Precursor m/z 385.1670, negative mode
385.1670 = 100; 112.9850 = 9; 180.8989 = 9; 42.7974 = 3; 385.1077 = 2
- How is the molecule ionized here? [M-H]-
- From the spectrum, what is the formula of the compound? C23H22N4O2
- Which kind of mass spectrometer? Orbitrap ID-X
- CE: 20% (normalized)
